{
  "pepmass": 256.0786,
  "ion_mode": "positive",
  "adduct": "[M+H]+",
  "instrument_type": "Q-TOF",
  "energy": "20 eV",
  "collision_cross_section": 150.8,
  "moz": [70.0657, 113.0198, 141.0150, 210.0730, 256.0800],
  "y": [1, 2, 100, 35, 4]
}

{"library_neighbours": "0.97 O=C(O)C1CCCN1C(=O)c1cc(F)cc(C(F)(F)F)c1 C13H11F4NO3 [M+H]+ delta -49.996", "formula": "C12H11F2NO3", "groups": "carboxylic acid; amide; benzene ring; pyrrolidine; aryl fluoride", "smiles": "O=C(O)C1CCCN1C(=O)c1ccc(F)c(F)c1"}
